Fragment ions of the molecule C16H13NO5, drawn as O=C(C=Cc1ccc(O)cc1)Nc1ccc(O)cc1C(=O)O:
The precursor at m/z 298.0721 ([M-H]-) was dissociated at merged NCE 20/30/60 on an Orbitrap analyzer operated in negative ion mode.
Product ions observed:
strong (>30%): 254.0814 298.0707 160.0405 134.0248
medium (5-30%): 226.0870 106.0297 178.0146 236.0711
